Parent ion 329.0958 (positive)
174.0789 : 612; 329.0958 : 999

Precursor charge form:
[M+H]+
Formula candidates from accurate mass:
C17H16N2O3S (+1.1 ppm), C12H23Cl2N2O2P (+3.4 ppm), C11H19Cl2FN4O2 (+4.9 ppm); 39 CHNOPSFCl formulas within 5 ppm
Formula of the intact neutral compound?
C17H16N2O3S
For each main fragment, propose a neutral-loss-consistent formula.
174.0789 C10H10N2O+
SMILES:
Cc1ncc(-c2ccc(NS(=O)(=O)c3ccccc3C)cc2)o1
Instrument:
Orbitrap ID-X
Which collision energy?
NCE 20
